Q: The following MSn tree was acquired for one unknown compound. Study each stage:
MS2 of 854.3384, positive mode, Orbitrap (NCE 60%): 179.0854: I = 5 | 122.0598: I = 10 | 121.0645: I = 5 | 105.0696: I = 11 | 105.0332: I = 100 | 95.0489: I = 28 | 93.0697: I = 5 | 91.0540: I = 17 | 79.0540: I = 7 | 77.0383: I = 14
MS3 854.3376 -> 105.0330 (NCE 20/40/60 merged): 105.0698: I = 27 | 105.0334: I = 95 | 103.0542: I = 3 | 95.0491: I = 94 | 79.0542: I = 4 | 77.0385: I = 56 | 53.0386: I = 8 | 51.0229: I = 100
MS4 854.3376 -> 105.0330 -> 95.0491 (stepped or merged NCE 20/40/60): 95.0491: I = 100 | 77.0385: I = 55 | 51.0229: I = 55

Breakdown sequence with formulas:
C47H52NO14+ -(C40H47NO13)-> C7H5O+
Adduct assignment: [M+H]+
Q: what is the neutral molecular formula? C47H51NO14
Chemical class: Lipids and lipid-like molecules > Prenol lipids > Diterpenoids
Candidate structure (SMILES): CC1=C2C(OC(C)=O)C(=O)C3(C)C(O)CC4OCC4(OC(C)=O)C3C(OC(=O)c3ccccc3)C(O)(CC1OC(=O)C(O)C(NC(=O)c1ccccc1)c1ccccc1)C2(C)C
